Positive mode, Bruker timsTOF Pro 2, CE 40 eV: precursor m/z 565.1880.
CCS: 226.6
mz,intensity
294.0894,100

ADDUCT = [2M+Na]+
FORMULA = C11H17N3O3S
